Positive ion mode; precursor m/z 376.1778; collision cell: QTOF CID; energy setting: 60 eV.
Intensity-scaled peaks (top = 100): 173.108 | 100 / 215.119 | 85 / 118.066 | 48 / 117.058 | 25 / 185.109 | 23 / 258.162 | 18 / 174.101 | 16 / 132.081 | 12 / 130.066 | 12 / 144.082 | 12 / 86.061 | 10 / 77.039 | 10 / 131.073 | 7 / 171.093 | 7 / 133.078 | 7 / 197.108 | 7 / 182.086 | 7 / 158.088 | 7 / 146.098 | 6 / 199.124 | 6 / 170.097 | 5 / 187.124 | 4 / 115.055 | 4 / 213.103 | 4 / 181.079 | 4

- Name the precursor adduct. [M+H]+
- Formula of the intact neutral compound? C21H21N5O2
- Name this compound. 5-[3-(3,5-dimethyl-1-phenyl-1H-pyrazol-4-yl)morpholine-4-carbonyl]-1H-pyrrole-2-carbonitrile
- In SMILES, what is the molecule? Cc1nn(-c2ccccc2)c(C)c1C1COCCN1C(=O)c1ccc(C#N)[nH]1
